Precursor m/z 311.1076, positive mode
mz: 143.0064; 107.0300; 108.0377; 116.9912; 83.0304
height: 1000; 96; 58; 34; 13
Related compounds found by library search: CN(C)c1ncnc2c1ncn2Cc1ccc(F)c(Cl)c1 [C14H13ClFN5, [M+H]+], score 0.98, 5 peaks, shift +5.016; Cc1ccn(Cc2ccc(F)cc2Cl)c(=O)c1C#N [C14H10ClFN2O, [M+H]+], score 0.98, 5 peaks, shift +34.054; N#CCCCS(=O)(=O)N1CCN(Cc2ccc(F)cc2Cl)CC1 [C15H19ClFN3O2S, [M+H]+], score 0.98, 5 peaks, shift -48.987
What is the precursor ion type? [M+H]+
Chemical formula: C14H16ClFN4O
Major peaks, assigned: 143.0064 C7H5ClF+; 108.0377 C7H5F+; 107.0300 C7H4F+
Candidate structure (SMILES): COC1CC(c2ncn[nH]2)N(Cc2cc(F)ccc2Cl)C1
Instrument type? Bruker timsTOF Pro 2
Collision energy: 60 eV
Collision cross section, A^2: 163.5
